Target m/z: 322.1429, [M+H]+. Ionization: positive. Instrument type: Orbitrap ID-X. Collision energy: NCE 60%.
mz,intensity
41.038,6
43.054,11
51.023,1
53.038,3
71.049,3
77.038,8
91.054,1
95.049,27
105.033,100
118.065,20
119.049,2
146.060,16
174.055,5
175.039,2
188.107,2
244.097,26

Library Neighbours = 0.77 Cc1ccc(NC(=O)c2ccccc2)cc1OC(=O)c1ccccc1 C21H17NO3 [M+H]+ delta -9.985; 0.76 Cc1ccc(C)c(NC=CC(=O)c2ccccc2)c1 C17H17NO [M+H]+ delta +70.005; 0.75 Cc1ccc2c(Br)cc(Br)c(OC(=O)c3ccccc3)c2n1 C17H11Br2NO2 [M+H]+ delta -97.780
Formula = C20H19NO3
Class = Organic oxygen compounds / Organooxygen compounds
Smiles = Cc1c(C(=O)c2ccccc2)oc2cc(NC(=O)C(C)C)ccc12
